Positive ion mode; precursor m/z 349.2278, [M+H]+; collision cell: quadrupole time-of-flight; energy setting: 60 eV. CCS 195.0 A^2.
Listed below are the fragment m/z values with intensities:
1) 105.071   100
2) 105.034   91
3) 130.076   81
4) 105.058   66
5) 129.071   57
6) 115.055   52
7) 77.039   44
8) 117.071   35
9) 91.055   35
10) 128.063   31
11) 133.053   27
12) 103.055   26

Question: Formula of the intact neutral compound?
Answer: C23H28N2O
Question: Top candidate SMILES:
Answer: Cc1ccccc1C1CC(N(C(=O)c2ccc(C(C)N)cc2)C2CC2)C1
Question: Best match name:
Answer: 4-(1-aminoethyl)-N-cyclopropyl-N-[3-(2-methylphenyl)cyclobutyl]benzamide
